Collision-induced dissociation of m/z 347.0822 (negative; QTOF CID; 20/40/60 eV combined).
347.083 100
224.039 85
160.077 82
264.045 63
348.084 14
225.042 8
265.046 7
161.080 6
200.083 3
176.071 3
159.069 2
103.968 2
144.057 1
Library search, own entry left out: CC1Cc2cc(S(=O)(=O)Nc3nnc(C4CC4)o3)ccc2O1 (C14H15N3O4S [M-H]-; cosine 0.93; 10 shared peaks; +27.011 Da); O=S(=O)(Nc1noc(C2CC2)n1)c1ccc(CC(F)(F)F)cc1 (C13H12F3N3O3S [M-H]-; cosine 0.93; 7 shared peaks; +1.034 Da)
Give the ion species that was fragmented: [M-H]-
Give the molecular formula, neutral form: C15H16N4O4S
Structural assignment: O=C1CCCc2cc(S(=O)(=O)Nc3nnc(C4CC4)o3)ccc2N1
